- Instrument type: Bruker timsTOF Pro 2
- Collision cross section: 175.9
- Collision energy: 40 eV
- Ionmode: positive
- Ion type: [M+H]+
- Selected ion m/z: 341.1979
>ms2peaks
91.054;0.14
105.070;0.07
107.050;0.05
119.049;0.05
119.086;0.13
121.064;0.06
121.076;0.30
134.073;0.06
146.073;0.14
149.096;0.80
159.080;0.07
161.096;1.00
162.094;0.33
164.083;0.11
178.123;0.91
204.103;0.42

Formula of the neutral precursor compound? C19H24N4O2
Deduced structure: COc1cccc2c1CCN(C(=O)NC1CCc3[nH]ncc3C1)CC2
Which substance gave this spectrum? 6-methoxy-N-(4,5,6,7-tetrahydro-1H-indazol-5-yl)-2,3,4,5-tetrahydro-1H-3-benzazepine-3-carboxamide
